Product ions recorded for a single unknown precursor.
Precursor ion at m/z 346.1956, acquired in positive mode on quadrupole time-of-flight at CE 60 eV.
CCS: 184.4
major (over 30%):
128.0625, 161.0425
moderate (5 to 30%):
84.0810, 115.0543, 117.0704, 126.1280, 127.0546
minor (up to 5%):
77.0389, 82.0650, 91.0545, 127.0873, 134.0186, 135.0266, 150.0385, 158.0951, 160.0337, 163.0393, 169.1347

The [M+H]+ assignment implies a neutral mass of 346.1956 - 1.0073 = 345.1883 Da.
Candidates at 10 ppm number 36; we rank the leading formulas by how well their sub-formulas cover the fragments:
C19H27N3OS +2.4 ppm, 96%
C12H24FN9S +6.9 ppm, 93%
C24H24FN -2.8 ppm, 69%
C21H25F2NO -6.1 ppm, 69%
C16H23N7O2 -8.7 ppm, 69%
Fragment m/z 127.0873 (C6H11N2O+) is derivable from C19H27N3OS only; C12H24FN9S lacks the atoms for it.
best_formula=C19H27N3OS ppm_error=+2.4 rdbe=8
Which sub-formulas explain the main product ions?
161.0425 C10H9S+, loss of C9H19N3O
126.1280 C8H16N+, loss of C11H12N2OS
91.0545 C7H7+, loss of C12H21N3OS
84.0810 C5H10N+, loss of C14H18N2OS; tetrahydropyridinium (piperidine type)
All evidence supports C19H27N3OS with the connectivity CC(NC(=O)NC1CCN(C(C)C)CC1)c1cc2ccccc2s1.
